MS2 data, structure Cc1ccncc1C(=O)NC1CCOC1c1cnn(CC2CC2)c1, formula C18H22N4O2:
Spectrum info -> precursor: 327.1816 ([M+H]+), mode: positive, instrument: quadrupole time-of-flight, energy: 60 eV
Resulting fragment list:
above 30% of base peak: 92.050 [C6H6N+] / 120.045 [C7H6NO+] | 5-30%: 65.039 | below 5%: 80.049 [C5H6N+] / 81.045 [C4H5N2+] / 107.061 [C6H7N2+] / 119.062 [C7H7N2+] / 136.087 [C7H10N3+]
Ion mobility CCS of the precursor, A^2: 186.2
